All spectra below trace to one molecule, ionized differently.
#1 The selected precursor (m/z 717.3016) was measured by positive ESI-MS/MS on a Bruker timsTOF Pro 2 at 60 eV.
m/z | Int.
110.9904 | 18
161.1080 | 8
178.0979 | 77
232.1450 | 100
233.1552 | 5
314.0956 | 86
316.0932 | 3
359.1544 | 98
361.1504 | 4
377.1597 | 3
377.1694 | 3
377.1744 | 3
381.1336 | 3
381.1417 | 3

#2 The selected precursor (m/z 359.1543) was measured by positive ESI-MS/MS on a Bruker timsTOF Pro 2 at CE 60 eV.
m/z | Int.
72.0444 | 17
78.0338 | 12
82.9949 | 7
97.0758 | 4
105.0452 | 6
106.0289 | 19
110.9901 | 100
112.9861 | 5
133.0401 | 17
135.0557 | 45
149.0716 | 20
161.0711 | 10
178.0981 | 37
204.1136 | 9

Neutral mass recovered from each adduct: 358.1472 from 717.3016 as [2M+H]+, 358.1470 from 359.1543 as [M+H]+.
1. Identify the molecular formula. C18H22N4O2S
2. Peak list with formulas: from the [2M+H]+ precursor, 314.0956 C16H16N3O2S+, 232.1450 C13H18N3O+, 178.0979 C9H12N3O+, 161.1080 C10H13N2+, 110.9904 C5H3OS+
3. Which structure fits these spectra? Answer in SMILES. CN(C)C(=O)c1ccc(N2CCC(NC(=O)c3cccs3)CC2)nc1
